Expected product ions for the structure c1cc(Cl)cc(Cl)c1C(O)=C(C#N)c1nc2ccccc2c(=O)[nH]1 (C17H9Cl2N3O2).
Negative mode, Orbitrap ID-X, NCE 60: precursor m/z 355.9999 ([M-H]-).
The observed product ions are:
m_z: [41.9982, 65.0141, 65.9981, 90.0093, 166.0407, 175.9903, 183.0432, 192.0449, 200.0015, 210.0303, 211.9669, 228.0215, 236.9621, 240.0558, 243.9910, 256.0507, 276.0324, 284.0455, 292.0274, 320.0219]
relInt: [6, 100, 52, 16, 7, 4, 8, 18, 11, 27, 5, 78, 13, 6, 37, 14, 17, 49, 5, 88]
label: ["CNO-", null, "C3NO-", null, "C10H4N3-", "C9H3ClNO-", "C10H5N3O-", null, null, "C11H4N3O2-", "C9H4Cl2NO-", null, null, "C16H6N3-", null, "C16H6N3O-", "C16H7ClN3-", "C17H6N3O2-", "C16H7ClN3O-", "C17H7ClN3O2-"]
